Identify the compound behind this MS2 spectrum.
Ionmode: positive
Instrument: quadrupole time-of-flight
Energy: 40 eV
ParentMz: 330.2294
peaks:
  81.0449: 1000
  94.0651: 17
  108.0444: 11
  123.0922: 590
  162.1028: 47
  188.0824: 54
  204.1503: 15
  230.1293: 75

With [M+H]+ as the ion type, we get M = 330.2294 - 1.0073 = 329.2221.
Tolerance 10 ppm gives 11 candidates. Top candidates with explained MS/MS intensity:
C18H27N5O +1.7 ppm, 100%
C15H28FN5O2 -1.8 ppm, 89%
C16H32N3O2P -3.3 ppm, 89%
C17H32ClN3O -3.8 ppm, 89%
Most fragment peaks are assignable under C18H27N5O, so it is kept (+1.7 ppm, RDBE 8).
Can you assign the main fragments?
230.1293 C13H16N3O+, loss of C5H12N2
188.0824 C10H10N3O+, loss of C8H18N2
162.1028 C9H12N3+, loss of C9H16N2O
123.0922 C7H11N2+, loss of C11H17N3O
81.0449 C4H5N2+, loss of C14H23N3O
The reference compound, CC(C)n1cc(CN2CCCN(C(=O)c3cccn3C)CC2)cn1, has the formula C18H27N5O.
